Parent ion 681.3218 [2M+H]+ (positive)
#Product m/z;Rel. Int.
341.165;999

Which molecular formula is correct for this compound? C15H24N4O3S. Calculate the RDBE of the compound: 6. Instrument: Bruker timsTOF Pro 2. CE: 20 eV. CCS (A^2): 262.6.
